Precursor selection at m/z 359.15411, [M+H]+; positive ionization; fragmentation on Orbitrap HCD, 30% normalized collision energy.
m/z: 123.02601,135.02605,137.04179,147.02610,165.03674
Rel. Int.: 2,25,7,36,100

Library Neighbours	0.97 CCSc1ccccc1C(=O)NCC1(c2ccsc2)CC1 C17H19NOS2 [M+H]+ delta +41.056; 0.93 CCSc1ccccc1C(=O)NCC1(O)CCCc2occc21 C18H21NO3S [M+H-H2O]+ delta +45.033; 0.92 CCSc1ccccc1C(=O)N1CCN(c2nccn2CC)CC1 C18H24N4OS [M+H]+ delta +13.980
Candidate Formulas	C18H22N4O2S (+1.4 ppm), C15H23FN4O3S (-1.8 ppm), C13H17F3N8O (-2.5 ppm), C16H27N2O3PS (-3.3 ppm), C15H20F2N4O4 (+4.4 ppm); 34 CHNOPSFCl formulas within 5 ppm
Formula	C18H22N4O2S
Fragments	165.03674 C9H9OS+; 147.02610 C9H7S+; 137.04179 C8H9S+; 135.02605 C8H7S+
Smiles	CCSc1ccccc1C(=O)N1CCC(n2cc(NC(C)=O)cn2)C1
